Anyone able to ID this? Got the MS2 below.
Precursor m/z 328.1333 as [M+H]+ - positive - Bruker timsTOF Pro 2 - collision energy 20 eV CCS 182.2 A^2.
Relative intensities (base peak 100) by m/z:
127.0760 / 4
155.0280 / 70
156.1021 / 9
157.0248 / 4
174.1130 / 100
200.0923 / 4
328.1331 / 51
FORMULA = C14H21N3O4S
SMILES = CCOC(=O)C1(O)CCN(C(=O)Nc2nc(C)c(C)s2)CC1
